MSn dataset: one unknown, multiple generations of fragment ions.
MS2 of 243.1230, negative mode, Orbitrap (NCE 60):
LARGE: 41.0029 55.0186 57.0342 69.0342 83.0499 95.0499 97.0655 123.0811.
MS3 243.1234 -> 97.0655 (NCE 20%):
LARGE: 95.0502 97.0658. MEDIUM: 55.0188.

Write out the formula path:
C12H19O5- -(C6H10O4)-> C6H9O-
1. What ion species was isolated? [M-H]-
2. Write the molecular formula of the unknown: C12H20O5
3. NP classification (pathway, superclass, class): Fatty acids / Fatty Acids and Conjugates
4. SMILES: C=C(C(=O)O)C(CCCCC(C)O)C(=O)OC
5. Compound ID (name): 8-hydroxy-3-methoxycarbonyl-2-methylidenenonanoic acid
6. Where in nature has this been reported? Apiospora montagnei
